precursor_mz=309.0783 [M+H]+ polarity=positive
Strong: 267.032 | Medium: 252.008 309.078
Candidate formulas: C8H19ClF2N4S2 (+0.8 ppm), C15H16O5S (-2.7 ppm), C9H15F3O8 (-2.9 ppm), C15H13FO6 (+4.6 ppm); 32 CHNOPSFCl formulas within 5 ppm. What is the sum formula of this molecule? C15H16O5S. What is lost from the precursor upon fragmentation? C3H6 (propene) to 267.032. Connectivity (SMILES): O(C)c1ccc2cc(C(=O)OC(C)C)sc(=O)c2c1OC. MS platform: Orbitrap ID-X. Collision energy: NCE 20%.
